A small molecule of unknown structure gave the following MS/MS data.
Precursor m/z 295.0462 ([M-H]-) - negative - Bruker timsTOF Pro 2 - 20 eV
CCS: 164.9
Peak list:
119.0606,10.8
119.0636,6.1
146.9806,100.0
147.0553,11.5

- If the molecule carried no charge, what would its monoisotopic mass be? 296.0528
- Assign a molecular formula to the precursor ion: C14H10ClF2N2O-
- Note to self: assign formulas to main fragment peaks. 147.0553 C8H7N2O-, 146.9806 C6H2ClF2-, 119.0606 C7H7N2-
- Give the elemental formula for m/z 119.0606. C7H7N2-
- Determine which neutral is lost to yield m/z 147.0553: C6H3ClF2
- Anyone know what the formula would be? C14H11ClF2N2O
- Ring/double-bond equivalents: 9
- Functional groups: amide, benzene ring, pyridine, aryl fluoride, aryl chloride
- Structure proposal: Cc1ccc(CNC(=O)c2cc(F)c(F)cc2Cl)cn1
